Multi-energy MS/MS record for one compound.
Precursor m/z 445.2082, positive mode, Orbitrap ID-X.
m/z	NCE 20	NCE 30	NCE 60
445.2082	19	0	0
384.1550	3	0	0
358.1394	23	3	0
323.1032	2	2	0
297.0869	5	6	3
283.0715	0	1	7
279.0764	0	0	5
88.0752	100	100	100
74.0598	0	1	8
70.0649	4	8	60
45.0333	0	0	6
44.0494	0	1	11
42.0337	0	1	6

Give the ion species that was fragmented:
[M+H]+
Main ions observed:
358.1394 C18H20N3O5+, 88.0752 C4H10NO+, 70.0649 C4H8N+, 44.0494 C2H6N+
Neutral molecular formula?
C22H28N4O6
What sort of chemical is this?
Anthracenes / Anthraquinones
Structure, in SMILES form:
O=C1c2c(O)ccc(O)c2C(=O)c2c(NCCNCCO)ccc(NCCNCCO)c21
What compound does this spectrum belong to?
mitoxantrone
